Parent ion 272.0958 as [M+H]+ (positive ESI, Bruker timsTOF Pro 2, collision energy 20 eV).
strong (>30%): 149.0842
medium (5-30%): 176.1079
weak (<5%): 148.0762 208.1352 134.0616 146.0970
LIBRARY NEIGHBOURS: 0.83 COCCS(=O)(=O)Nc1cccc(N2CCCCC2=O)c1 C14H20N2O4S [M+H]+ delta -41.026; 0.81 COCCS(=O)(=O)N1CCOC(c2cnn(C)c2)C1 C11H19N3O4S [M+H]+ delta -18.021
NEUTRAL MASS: 271.0878
FORMULA: C12H17NO4S
SMILES: COCCS(=O)(=O)N1CCOc2cc(C)ccc21
